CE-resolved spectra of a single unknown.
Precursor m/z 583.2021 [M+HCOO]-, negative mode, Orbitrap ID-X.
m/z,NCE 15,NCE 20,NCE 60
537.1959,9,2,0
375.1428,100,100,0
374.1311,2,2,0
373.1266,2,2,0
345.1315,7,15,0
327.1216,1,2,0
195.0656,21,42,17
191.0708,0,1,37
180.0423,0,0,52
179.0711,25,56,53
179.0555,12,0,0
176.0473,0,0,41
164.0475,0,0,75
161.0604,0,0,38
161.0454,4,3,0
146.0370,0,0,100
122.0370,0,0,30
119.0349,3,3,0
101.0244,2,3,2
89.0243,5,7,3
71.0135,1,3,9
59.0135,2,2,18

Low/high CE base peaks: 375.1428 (C20H23O7-) / 146.0370 (C9H6O2-).
{"fragments": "375.1428 C20H23O7-; 195.0656 C10H11O4-; 191.0708 C11H11O3-; 180.0423 C9H8O4-; 179.0711 C10H11O3-; 179.0555 C6H11O6-; 176.0473 C10H8O3-; 164.0475 C9H8O3-", "formula": "C26H34O12", "np_class": "Shikimates and Phenylpropanoids; Lignans; Furanoid lignans", "name": "Olivil 4'-O-beta-D-glucopyranoside", "smiles": "COc1cc(CC2(O)COC(c3ccc(OC4OC(CO)C(O)C(O)C4O)c(OC)c3)C2CO)ccc1O"}
